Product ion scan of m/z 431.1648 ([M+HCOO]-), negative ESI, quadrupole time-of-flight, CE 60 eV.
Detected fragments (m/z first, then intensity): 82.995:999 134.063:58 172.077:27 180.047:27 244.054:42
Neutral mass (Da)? 386.1664. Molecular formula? C21H26N2O3S. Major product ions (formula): 82.995 C4H3S-. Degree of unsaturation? 10. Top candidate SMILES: c1(C(C)(C)C(=O)N2CCC(NC(=O)c3ccsc3)CC2)ccc(OC)cc1.
